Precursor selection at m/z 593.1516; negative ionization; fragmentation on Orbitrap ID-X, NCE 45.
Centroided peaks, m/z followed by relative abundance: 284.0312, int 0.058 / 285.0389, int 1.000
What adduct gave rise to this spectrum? [M-H]-. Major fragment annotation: 284.0312 C15H8O6-. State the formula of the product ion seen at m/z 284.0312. C15H8O6-. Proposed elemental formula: C27H30O15. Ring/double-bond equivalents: 13. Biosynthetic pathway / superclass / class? Shikimates and Phenylpropanoids > Flavonoids. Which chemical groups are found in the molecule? phenol, alcohol, glycoside, benzene ring. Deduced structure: CC1OC(OCC2OC(Oc3cc(O)c4c(=O)cc(-c5ccc(O)c(O)c5)oc4c3)C(O)C(O)C2O)C(O)C(O)C1O. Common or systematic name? Luteolin 7-rutinoside.
